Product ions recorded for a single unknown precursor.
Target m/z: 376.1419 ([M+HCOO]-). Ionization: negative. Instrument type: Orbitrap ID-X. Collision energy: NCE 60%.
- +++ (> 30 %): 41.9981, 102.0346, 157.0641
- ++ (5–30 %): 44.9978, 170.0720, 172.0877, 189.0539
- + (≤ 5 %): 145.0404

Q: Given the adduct [M+HCOO]-, what is the neutral mass? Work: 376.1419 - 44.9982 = 331.1437 Da.
There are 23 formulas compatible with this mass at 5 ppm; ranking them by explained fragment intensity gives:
C19H17N5O +1.2 ppm, 100%
C16H18FN5O2 -2.3 ppm, 100%
C11H21N7O3S +3.1 ppm, 100%
C17H22N3O2P -3.8 ppm, 100%
C18H22ClN3O -4.4 ppm, 100%
Result: C19H17N5O (+1.2 ppm, RDBE 14). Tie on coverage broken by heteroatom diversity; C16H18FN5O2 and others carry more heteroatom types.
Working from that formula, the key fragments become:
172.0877 C10H10N3-, loss of C10H8N2O3
170.0720 C10H8N3-, loss of C10H10N2O3
157.0641 C9H7N3-, loss of C11H11N2O3
102.0346 C7H4N-, loss of C13H14N4O3
41.9981 CNO-, loss of C19H18N4O2; cyanate
Match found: C19H17N5O / Cn1c(CCNC(=O)c2cccc(C#N)c2)nnc1-c1ccccc1
